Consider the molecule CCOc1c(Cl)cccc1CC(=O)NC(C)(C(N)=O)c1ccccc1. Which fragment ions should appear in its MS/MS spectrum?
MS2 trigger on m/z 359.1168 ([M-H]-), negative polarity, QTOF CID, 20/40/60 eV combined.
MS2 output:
126.9955 31
140.0029 246
166.9906 173
169.0421 109
189.0674 33
195.0221 35
270.0696 98
287.0723 999
316.1117 713
359.1160 54
Ion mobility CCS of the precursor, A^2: 182.6
